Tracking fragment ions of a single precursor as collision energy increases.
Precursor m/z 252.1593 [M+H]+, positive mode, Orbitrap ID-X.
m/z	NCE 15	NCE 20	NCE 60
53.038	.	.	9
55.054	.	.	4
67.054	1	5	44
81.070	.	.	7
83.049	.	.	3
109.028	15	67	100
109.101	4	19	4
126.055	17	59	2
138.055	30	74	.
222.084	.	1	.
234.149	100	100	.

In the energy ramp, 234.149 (C14H20NO2+) starts as the base peak and 109.028 (C6H5O2+) ends as it.
- What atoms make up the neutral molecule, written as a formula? C14H21NO3
- SMILES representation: Cc1ccc(C(=O)NCC2(O)CCCCCC2)o1
